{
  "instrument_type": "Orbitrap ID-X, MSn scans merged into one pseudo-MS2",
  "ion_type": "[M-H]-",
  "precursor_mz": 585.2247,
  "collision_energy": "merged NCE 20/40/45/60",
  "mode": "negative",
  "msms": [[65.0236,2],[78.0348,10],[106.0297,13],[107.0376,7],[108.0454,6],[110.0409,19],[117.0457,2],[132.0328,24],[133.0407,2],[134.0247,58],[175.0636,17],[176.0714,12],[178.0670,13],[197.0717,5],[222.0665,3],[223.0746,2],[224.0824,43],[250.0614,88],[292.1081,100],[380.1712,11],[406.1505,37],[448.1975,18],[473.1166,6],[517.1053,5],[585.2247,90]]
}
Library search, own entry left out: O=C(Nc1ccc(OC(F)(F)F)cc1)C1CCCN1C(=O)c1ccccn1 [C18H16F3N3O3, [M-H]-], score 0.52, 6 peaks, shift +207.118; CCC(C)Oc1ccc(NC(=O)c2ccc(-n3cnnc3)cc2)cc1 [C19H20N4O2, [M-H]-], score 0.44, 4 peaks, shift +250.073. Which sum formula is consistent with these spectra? C31H31FN6O5. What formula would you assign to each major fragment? 292.1081 C17H14N3O2-, 250.0614 C14H8N3O2-, 134.0247 C7H4NO2-. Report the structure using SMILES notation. O=C(NCCN1CCOCC1)c1cc2c(Oc3ccc(NC(=O)C4(C(=O)Nc5ccc(F)cc5)CC4)cc3)ccnc2[nH]1. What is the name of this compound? Tyrosine kinase inhibitor.
